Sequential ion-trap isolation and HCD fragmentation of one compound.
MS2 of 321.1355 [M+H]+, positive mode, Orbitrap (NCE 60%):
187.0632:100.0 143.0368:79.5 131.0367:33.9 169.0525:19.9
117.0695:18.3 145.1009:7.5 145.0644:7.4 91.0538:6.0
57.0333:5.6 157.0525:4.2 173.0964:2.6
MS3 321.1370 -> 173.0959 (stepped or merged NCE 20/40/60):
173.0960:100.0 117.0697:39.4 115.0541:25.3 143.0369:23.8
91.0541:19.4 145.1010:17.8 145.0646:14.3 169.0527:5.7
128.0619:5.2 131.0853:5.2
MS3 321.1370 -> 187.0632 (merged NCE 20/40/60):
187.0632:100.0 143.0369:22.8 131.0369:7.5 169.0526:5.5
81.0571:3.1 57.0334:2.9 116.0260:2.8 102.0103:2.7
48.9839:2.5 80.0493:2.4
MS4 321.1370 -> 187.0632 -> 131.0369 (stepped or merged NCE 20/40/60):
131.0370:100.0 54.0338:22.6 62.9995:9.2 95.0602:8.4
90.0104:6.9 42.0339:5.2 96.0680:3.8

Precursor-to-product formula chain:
C17H22ClN2O2+ -(C5H9ClN2O)-> C12H13O+
C17H22ClN2O2+ -(C9H10O)-> C8H12ClN2O+ -(C3H4O)-> C5H8ClN2+
{"formula": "C17H21ClN2O2", "smiles": "c1c(OCC(O)Cn2nc(C)c(Cl)c2C)ccc2c1CCC2"}
